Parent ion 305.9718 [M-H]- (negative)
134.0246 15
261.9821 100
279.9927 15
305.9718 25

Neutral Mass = 306.9803
Formula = C14H7Cl2NO3
Fragments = 261.9821 C13H6Cl2NO-; 134.0246 C7H4NO2-
Smiles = c1c(Cl)cc(Cl)cc1-c1nc2ccc(C(=O)O)cc2o1
Name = Tafamidis
Instrument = Orbitrap ID-X, MSn scans merged into one pseudo-MS2
Collision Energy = stepped or merged NCE 20/30/40/60
